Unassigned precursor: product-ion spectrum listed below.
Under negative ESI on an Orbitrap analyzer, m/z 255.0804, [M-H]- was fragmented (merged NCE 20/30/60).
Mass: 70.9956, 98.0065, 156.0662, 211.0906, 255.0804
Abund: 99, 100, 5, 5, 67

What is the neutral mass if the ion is [M-H]-? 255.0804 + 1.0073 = 256.0877 Da.
Formula: C11H16N2O3S, -1.9 ppm, RDBE 5 (one of 14 candidates at 5 ppm).
Interpreting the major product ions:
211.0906 C10H15N2OS-, loss of carbon dioxide (CO2)
156.0662 C7H10NO3-, loss of C4H5NS
98.0065 C4H4NS-, loss of C7H11NO3
Confirmed: Cc1ncsc1C(=O)NC(C(=O)O)C(C)(C)C (C11H16N2O3S).
